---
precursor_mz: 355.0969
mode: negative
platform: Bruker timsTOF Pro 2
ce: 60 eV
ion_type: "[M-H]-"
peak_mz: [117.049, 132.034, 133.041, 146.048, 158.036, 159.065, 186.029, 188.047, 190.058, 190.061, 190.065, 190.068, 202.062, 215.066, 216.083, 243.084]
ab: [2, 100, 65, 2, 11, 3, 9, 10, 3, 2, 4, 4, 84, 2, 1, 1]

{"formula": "C18H17ClN4O2", "groups": "amide, secondary amine, benzene ring, piperazine, imidazole, aryl chloride", "smiles": "O=C(c1ccc2[nH]c(=O)[nH]c2c1)N1CCNC(c2ccccc2Cl)C1"}
